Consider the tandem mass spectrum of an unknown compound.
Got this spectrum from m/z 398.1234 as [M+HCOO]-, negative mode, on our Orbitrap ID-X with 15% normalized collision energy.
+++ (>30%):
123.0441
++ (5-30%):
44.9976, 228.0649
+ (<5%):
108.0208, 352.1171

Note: [M+HCOO]- assumed; M = 398.1234 - 44.9982 = 353.1252 Da.
Mass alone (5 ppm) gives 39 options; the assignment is C20H19NO5, error -3.2 ppm, RDBE 12.
The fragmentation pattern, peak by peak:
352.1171 C20H18NO5-, loss of formic acid from the adduct (CH2O2)
228.0649 C13H10NO3-, loss of C8H10O4
123.0441 C7H7O2-, loss of C14H13NO5
108.0208 C6H4O2-, loss of C15H16NO5
44.9976 CHO2-, loss of C20H19NO5
Suggested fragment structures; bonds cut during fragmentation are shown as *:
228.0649 *CC#CCNC(=O)c1ccc(C(=O)OC)cc1
123.0441 *Oc1ccccc1OC
108.0208 *Oc1ccccc1O*
We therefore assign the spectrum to C(C#CCNC(=O)c1ccc(C(=O)OC)cc1)Oc1ccccc1OC, a compound of formula C20H19NO5.
